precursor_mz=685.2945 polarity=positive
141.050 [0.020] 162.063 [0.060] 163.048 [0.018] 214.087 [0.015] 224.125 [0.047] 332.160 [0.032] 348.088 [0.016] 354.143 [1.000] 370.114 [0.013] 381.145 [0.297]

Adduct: [2M+Na]+
Neutral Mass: 331.1532
Formula: C17H21N3O4
Fragments: 354.143 C17H21N3NaO4+; 162.063 C6H9N3NaO+
Smiles: COc1cccc(C(C)(CC(=O)O)NC(=O)C(C)n2cccn2)c1
Instrument: Bruker timsTOF Pro 2
Collision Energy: 20/40/60 eV combined
Ccs: 247.6
